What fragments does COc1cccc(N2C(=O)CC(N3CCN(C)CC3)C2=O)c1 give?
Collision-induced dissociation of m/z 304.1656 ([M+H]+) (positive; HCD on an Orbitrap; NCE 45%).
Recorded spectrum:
"58.0649","34" "C3H8N+"
"70.0649","24" "C4H8N+"
"84.0805","21" "C5H10N+"
"86.0597","4" "C4H8NO+"
"98.0836","18" "C5H10N2+"
"99.0914","6" "C5H11N2+"
"101.1071","100" "C5H13N2+"
"111.0914","8" "C6H11N2+"
"127.1227","55" "C7H15N2+"
"150.0548","90" "C8H8NO2+"
"153.1022","12" "C8H13N2O+"
"162.0549","15" "C9H8NO2+"
"165.0546","7"
"176.0707","13" "C10H10NO2+"
"204.0658","58" "C11H10NO3+"
"304.1669","7" "C16H22N3O3+"
